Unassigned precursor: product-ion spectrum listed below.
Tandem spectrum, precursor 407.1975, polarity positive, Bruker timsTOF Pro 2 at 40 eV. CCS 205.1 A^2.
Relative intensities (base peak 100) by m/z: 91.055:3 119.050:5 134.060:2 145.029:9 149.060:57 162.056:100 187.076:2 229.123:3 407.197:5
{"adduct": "[M+H]+", "formula": "C24H26N2O4", "smiles": "NC(=O)Cc1ccc(C(=O)N2Cc3cc4c(cc3C3(CCCC3)C2)OCCO4)cc1"}
